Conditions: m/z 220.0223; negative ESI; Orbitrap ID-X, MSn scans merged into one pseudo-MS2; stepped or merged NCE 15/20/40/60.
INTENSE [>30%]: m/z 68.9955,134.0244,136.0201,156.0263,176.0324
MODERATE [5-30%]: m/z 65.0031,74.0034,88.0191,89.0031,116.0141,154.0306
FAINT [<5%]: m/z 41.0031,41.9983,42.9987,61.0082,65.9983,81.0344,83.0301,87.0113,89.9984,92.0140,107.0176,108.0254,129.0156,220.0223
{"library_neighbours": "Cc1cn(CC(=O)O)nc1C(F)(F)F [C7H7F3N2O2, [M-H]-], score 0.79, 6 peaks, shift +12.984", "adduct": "[M-H]-", "candidate_formulas": "C5H11Cl2F2N3 (-1.1 ppm), C6H11N3O2S2 (+1.4 ppm), C14H7NS (-1.6 ppm), C8H6F3NO3 (-1.8 ppm), C11H5F2NO2 (+3.4 ppm)", "formula": "C8H6F3NO3", "fragments": "176.0324 C7H5F3NO-, 156.0263 C7H4F2NO-, 136.0201 C7H3FNO-, 134.0244 C7H4NO2-, 68.9955 CF3-", "neutral_losses": "CO2 (carbon dioxide) to 176.0324", "diagnostic_ions": "41.9983 = cyanate", "smiles": "O=C(O)c1cccn(CC(F)(F)F)c1=O", "name": "2-Oxo-1-(2,2,2-trifluoroethyl)-1,2-dihydropyridine-3-carboxylic acid"}
